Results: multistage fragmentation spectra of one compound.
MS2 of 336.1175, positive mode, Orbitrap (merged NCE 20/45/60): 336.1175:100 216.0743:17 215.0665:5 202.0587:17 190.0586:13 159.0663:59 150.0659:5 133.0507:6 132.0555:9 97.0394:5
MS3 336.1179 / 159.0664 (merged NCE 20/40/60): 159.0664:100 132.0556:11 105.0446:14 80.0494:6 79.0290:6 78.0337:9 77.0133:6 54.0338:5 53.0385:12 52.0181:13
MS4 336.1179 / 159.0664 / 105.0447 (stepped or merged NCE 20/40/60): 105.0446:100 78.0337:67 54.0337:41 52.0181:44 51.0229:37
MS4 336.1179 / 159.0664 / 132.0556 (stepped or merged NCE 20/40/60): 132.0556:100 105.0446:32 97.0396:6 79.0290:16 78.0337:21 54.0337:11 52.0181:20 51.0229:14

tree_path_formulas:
C14H13F3N7+, minus C6H6F3N3 gives C8H7N4+, minus C2H2N2 gives C6H5N2+
C14H13F3N7+, minus C6H6F3N3 gives C8H7N4+, minus CHN gives C7H6N3+
Precursor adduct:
[M+H]+
What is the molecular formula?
C14H12F3N7
Structure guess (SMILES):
CN(c1nccc(C(F)(F)F)n1)C1CN(c2nccnc2C#N)C1
